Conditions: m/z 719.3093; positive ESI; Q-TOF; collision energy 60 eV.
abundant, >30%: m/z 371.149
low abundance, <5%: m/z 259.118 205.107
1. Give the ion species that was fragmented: [2M+Na]+
2. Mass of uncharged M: 348.1598
3. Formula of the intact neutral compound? C17H21FN4O3
4. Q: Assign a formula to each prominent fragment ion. 371.149 C17H21FN4NaO3+
5. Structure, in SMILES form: c1(F)ccccc1OCCC(=O)N1CC(OC)CC1c1nc(C)n[nH]1
